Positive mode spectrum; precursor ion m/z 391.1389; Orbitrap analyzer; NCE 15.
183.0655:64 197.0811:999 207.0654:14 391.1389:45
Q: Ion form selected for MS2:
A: [M+H]+
Q: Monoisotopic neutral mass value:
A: 390.1315
Q: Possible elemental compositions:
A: C20H22O8 (+0.4 ppm), C13H19F5N4O4 (-2.6 ppm), C10H24Cl2N8O4 (+4.8 ppm); 75 CHNOPSFCl formulas within 5 ppm
Q: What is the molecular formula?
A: C20H22O8
Q: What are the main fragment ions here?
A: 197.0811 C10H13O4+; 183.0655 C9H11O4+
Q: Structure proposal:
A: COc1cc2c(c(OC)c1OC)OCC1c3cc(O)c(OC)c(OC)c3OC21
Q: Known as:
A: challenge-224
